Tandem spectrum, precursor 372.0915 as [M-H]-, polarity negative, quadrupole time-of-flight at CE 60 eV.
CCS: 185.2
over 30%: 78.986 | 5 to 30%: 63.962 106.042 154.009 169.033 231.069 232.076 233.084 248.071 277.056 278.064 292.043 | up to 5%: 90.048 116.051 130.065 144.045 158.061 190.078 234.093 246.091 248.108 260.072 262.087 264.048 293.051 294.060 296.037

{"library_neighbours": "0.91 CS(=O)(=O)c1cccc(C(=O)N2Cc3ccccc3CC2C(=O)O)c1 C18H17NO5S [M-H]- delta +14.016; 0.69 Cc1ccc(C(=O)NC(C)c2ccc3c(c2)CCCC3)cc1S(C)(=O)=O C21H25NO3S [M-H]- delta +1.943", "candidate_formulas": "C19H19NO5S (+1.0 ppm), C19H17ClFN3O2 (-1.5 ppm), C11H18ClF2N5O5 (+6.2 ppm); 115 CHNOPSFCl formulas within 10 ppm", "formula": "C19H19NO5S", "fragments": "292.043 C17H10NO2S-, 78.986 CH3O2S-, 63.962 O2S-", "groups": "carboxylic acid; amide; sulfone; benzene ring", "smiles": "O=S(C)(=O)c1ccc(C)c(C(=O)N2Cc3ccccc3CC2C(=O)O)c1"}
